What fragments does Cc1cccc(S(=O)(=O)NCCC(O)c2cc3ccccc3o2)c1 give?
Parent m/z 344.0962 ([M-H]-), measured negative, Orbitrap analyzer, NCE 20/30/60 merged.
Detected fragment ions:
30-100%: 106.065 / 117.034 / 161.059 / 170.027 / 226.053 / 344.094 | 5-30%: 41.003 / 43.018 / 119.049 / 133.065 / 155.016 / 173.059 | 0-5%: 63.962 / 78.973 / 79.980 / 184.042
